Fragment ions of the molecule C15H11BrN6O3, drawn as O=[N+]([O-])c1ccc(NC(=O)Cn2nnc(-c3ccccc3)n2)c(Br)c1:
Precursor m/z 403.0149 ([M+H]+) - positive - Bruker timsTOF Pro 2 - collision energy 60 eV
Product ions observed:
230.960,9% 182.969,71% [C7H6BrN+] 181.961,10% [C7H5BrN+] 132.045,9% 104.050,100% 77.038,20% [C6H5+]
